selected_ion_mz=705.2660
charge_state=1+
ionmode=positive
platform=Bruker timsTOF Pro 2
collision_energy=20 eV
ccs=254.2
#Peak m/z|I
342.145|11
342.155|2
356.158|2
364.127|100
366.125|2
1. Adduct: [2M+Na]+
2. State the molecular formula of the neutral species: C18H19N3O4
3. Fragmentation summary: 364.127 C18H19N3NaO4+
